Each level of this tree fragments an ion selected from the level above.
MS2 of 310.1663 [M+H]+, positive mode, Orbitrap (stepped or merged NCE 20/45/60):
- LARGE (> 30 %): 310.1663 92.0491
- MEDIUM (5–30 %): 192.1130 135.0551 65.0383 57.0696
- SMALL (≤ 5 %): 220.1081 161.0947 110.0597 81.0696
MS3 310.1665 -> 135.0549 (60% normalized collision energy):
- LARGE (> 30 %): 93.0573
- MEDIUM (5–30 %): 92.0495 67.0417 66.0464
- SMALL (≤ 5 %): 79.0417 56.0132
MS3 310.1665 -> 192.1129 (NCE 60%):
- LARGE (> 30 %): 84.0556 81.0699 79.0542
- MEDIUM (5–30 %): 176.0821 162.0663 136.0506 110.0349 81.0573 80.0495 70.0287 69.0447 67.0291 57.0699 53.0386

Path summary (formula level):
C17H20N5O+ -(C10H13N3)-> C7H7N2O+
Question: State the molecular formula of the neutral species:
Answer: C17H19N5O
Question: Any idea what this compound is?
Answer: 7-TERT-BUTYL-N-[(PYRIDIN-3-YL)METHYL]PYRAZOLO[1,5-A]PYRIMIDINE-5-CARBOXAMIDE
Question: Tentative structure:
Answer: CC(C)(C)c1cc(C(=O)NCc2cccnc2)nc2ccnn12
